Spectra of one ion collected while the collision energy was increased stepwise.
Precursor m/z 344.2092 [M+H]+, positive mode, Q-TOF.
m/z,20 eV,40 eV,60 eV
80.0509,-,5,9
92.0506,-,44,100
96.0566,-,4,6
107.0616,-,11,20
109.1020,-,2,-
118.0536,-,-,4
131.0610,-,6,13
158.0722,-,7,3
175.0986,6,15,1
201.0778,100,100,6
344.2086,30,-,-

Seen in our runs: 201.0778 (C10H9N4O+) tops the low-energy scan, 92.0506 (C6H6N+) tops the high-energy scan.
1. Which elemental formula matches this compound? C18H25N5O2
2. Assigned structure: c1cccc(Cn2nccc2NC(=O)NC2CC(C)(C)OC2(C)C)n1
